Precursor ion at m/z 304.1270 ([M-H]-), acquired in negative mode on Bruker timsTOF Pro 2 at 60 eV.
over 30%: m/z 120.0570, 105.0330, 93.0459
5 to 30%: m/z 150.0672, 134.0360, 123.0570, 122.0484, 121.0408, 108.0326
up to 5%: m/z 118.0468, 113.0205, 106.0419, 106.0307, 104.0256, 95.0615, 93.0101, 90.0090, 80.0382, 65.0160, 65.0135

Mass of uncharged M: 305.1340. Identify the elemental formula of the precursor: C16H16F2N3O-. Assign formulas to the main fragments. 122.0484 C6H6N2O-, 121.0408 C6H5N2O-, 120.0570 C6H6N3-, 108.0326 C5H4N2O-, 93.0459 C5H5N2-. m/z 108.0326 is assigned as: C5H4N2O-. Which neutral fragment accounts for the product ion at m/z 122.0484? C10H10F2N. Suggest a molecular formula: C16H17F2N3O. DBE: 9. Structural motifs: amide; benzene ring; pyrazole; aryl fluoride. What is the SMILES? CCc1[nH]ncc1C(=O)N1CC(Cc2ccc(F)c(F)c2)C1.
